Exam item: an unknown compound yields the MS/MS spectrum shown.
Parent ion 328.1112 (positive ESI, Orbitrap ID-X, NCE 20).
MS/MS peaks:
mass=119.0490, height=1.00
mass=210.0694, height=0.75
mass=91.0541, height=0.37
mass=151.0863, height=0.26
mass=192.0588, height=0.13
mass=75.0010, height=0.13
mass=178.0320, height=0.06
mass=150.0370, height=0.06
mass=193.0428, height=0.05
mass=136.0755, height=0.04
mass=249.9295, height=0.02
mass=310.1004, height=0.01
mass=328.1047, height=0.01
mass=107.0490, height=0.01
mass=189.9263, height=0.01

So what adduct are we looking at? [M+H]+
Provide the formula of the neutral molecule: C17H17N3O2S
Can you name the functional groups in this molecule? amide; benzene ring
Best-matching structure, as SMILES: c1cccc(CC(=O)NNC(=S)NC(=O)c2cccc(C)c2)c1
